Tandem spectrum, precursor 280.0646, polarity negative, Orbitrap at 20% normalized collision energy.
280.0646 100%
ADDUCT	[M-H]-
CANDIDATE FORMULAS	C13H15NO4S (-1.1 ppm), C7H14F3NO7 (-1.3 ppm), C10H13F2NO6 (+2.8 ppm), C13H13ClFN3O (-4.4 ppm); 14 CHNOPSFCl formulas within 5 ppm
FORMULA	C13H15NO4S
